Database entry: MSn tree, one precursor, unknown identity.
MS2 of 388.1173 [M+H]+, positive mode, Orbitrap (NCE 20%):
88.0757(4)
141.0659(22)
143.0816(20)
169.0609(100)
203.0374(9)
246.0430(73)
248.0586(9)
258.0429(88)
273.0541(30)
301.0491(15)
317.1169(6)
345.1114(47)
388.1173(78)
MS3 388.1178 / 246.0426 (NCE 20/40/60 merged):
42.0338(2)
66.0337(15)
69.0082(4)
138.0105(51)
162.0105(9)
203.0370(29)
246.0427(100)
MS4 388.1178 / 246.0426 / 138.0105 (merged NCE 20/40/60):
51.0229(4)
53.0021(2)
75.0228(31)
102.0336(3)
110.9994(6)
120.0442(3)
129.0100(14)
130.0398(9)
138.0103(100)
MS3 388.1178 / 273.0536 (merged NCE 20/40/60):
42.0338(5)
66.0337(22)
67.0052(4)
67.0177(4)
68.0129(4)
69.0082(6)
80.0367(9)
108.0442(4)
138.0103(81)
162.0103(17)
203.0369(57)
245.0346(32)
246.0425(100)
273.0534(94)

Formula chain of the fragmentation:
C18H19ClN5O3+, minus C5H9NO2 gives C13H10ClN4O+
{"formula": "C18H18ClN5O3", "smiles": "c1ccc(Cl)cc1-c1nc(C)cc2nn(CC(=O)N3CCOCC3)c(=O)n12", "name": "5-(3-CHLOROPHENYL)-7-METHYL-2-[2-(MORPHOLIN-4-YL)-2-OXOETHYL]-2H,3H-[1,2,4]TRIAZOLO[4,3-C]PYRIMIDIN-3-ONE"}
